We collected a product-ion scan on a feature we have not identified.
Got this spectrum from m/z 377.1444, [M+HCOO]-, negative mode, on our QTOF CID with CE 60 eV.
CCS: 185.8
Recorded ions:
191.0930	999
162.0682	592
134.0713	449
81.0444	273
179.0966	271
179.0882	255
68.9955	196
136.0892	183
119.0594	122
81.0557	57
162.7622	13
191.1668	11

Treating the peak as [M+HCOO]- leaves a neutral of 377.1444 - 44.9982 = 332.1462 Da.
51 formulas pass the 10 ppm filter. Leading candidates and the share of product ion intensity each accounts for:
C14H19F3N4O2 +0.6 ppm, 98%
C12H16N10O2 +1.3 ppm, 92%
C11H20N6O6 +5.3 ppm, 92%
C16H20N4O4 -6.8 ppm, 92%
m/z 68.9955 unexplained by C12H16N10O2; explained by C14H19F3N4O2 as CF3-.
Most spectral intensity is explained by C14H19F3N4O2; it sits at +0.6 ppm with RDBE 6.
Fragment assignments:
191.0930 C9H11N4O-, loss of C6H9F3O3
134.0713 C7H8N3-, loss of C8H12F3NO4
81.0444 C4H5N2-, loss of C11H15F3N2O4
68.9955 CF3-, loss of C14H20N4O4
This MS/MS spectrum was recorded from O=C(NC1CCc2[nH]ncc2C1)N1CCC(O)(C(F)(F)F)CC1, which has the formula C14H19F3N4O2.
The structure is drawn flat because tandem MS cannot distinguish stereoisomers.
